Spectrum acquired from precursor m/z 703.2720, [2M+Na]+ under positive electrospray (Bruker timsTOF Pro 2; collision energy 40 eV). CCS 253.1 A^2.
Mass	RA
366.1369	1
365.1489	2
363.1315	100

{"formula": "C19H20N2O4"}
